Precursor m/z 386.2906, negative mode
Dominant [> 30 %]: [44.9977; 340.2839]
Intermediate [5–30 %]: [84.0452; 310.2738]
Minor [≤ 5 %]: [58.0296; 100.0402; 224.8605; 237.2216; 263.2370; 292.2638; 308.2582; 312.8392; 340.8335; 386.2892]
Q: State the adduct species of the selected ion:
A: [M+HCOO]-
Q: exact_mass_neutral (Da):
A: 341.2930
Q: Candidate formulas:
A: C20H39NO3 (-1.7 ppm)
Q: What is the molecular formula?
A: C20H39NO3
Q: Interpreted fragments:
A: 340.2839 C20H38NO3-, 310.2738 C19H36NO2-, 84.0452 C4H6NO-
Q: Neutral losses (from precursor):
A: CH2O2 (formic acid from the adduct) to 340.2839
Q: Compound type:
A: Sphingolipids / Ceramides
Q: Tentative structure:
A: CCCCCCCCCCCCCC=CC(O)C(CO)NC(C)=O
Q: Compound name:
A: N-acetylsphingosine
Q: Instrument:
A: Orbitrap ID-X, MSn scans merged into one pseudo-MS2
Q: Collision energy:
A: stepped or merged NCE 15/20/40/60
